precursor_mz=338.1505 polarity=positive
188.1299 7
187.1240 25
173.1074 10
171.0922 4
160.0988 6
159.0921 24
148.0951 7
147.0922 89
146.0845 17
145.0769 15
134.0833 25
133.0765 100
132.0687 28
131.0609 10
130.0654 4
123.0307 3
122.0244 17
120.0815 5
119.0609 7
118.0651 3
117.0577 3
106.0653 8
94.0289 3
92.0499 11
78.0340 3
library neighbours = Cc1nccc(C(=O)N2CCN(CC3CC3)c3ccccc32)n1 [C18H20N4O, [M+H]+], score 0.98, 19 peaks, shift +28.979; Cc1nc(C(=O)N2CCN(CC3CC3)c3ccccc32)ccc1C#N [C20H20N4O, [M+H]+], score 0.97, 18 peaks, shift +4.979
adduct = [M+H]+
formula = C19H19N3O3
groups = carboxylic acid, amide, aniline nitrogen, benzene ring, pyridine
smiles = O=C(O)c1ccc(C(=O)N2CCN(CC3CC3)c3ccccc32)nc1
name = 6-[4-(cyclopropylmethyl)-1,2,3,4-tetrahydroquinoxaline-1-carbonyl]pyridine-3-carboxylic acid
instrument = Bruker timsTOF Pro 2
collision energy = 60 eV
ccs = 182.3
